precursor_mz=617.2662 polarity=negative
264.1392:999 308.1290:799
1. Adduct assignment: [2M-H]-
2. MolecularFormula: C19H19NO3
3. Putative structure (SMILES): CC(C(=O)O)c1cccc(NC(=O)c2ccc3c(c2)CCC3)c1
4. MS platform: Bruker timsTOF Pro 2
5. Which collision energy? 20 eV
6. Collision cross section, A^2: 257.2
